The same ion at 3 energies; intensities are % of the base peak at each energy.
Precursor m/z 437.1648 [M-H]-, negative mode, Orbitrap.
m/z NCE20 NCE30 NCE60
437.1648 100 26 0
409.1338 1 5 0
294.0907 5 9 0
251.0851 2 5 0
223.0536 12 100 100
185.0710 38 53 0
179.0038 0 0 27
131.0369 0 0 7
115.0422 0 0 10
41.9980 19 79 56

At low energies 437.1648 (C23H25N4O3S-) dominates the spectrum; 223.0536 (C10H11N2O2S-) does so at high energies.
Q: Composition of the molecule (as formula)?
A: C23H26N4O3S
Q: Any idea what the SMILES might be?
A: C(CNC(=O)c1cc2cc(S(=O)(=O)N(C)C)ccc2n1CC)c1c[nH]c2ccccc12
Q: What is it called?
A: 5-(DIMETHYLSULFAMOYL)-1-ETHYL-N-[2-(1H-INDOL-3-YL)ETHYL]-1H-INDOLE-2-CARBOXAMIDE
